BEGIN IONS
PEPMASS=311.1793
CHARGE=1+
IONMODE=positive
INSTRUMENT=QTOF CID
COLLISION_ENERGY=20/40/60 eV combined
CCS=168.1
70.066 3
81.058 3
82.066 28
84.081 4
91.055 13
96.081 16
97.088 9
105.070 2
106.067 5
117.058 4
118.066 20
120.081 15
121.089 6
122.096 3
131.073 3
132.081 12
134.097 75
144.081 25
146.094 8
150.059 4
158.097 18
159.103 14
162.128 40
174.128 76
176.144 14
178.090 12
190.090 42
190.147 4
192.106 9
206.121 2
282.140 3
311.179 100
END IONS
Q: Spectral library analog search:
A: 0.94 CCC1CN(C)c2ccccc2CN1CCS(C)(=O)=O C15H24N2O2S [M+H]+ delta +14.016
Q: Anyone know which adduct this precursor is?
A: [M+H]+
Q: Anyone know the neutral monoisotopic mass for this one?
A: 310.1715
Q: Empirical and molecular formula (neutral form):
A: C16H26N2O2S
Q: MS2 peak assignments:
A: 190.090 C8H16NO2S+; 174.128 C12H16N+; 162.128 C11H16N+; 134.097 C9H12N+; 82.066 C5H8N+
Q: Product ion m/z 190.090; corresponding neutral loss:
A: C8H11N
Q: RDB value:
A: 5
Q: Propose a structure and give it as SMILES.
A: CCC1CN(C)c2ccccc2CN1CCS(=O)(=O)CC
Q: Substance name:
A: 4-[2-(ethanesulfonyl)ethyl]-3-ethyl-1-methyl-2,3,4,5-tetrahydro-1H-1,4-benzodiazepine
